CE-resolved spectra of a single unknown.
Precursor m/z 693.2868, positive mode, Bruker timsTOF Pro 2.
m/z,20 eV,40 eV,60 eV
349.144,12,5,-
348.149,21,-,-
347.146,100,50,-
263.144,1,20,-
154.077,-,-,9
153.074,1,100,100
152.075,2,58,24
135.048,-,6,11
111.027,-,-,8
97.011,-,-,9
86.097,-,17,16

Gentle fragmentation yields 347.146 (C15H27N2O3S2+) as the main ion, while stronger fragmentation makes 153.074 (C9H13S+) the main ion.
ADDUCT: [2M+H]+
FORMULA: C15H26N2O3S2
NAME: 1-[2,2-dimethyl-1-(thiophen-2-yl)propyl]-3-(4-methanesulfonylbutan-2-yl)urea
SMILES: CC(CCS(C)(=O)=O)NC(=O)NC(c1cccs1)C(C)(C)C
